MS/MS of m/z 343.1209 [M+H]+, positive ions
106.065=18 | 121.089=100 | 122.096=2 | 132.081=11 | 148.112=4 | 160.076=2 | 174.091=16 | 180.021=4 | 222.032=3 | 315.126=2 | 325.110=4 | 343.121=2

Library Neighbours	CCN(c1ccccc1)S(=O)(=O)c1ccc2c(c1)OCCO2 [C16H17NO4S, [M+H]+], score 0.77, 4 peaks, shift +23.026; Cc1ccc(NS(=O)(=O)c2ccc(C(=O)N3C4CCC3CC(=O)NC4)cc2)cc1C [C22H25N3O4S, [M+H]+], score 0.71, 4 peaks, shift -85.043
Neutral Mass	342.1135
Formula	C19H19ClN2O2
Fragments	325.110 C19H18ClN2O+; 180.021 C9H7ClNO+; 174.091 C11H12NO+; 148.112 C10H14N+; 132.081 C9H10N+; 121.089 C8H11N+; 106.065 C7H8N+
Smiles	CCc1ccc(NC2CC(=O)N(c3ccc(Cl)cc3C)C2=O)cc1
Name	1-(4-chloro-2-methylphenyl)-3-(4-ethylanilino)-2,5-pyrrolidinedione
Instrument	Orbitrap ID-X
Collision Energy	NCE 30%
